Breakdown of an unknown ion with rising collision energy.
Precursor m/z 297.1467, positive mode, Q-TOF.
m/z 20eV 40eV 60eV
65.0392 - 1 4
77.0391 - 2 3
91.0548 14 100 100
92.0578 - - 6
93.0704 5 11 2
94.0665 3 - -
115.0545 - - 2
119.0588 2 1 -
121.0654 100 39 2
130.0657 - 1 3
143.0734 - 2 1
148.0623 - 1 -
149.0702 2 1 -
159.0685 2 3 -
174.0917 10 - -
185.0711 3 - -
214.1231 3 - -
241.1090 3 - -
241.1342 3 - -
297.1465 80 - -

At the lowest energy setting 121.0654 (C8H9O+) is the base peak; at the highest, 91.0548 (C7H7+) is.
1. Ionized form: [M+H]+
2. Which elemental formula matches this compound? C15H16N6O
3. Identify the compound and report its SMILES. COc1ccccc1CN(c1ccc2nnnn2n1)C1CC1
